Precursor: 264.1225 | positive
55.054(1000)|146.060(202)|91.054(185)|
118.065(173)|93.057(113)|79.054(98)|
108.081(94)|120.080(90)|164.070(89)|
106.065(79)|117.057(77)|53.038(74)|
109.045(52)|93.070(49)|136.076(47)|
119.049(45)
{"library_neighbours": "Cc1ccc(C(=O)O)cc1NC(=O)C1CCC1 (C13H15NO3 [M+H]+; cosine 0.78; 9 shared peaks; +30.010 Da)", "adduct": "[M+H]+", "formula": "C14H17NO4", "fragments": "146.060 C9H8NO+; 91.054 C7H7+; 55.054 C4H7+", "rdbe": "7", "instrument": "Orbitrap ID-X", "collision_energy": "NCE 60%"}
